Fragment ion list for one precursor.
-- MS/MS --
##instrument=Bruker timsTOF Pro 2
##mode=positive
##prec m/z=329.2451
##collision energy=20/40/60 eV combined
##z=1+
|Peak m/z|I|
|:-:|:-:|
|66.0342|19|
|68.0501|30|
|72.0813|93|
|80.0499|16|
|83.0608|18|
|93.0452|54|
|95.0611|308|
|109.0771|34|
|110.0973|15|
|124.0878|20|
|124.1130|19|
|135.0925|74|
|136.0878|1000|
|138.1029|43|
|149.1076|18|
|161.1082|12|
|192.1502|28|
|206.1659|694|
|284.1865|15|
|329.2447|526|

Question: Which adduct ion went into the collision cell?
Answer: [M+H]+
Question: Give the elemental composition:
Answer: C18H28N6
Question: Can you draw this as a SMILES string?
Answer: C1CCN(CC)C(c2cnn(C)c2)C1CN(C)c1cc(C)ncn1
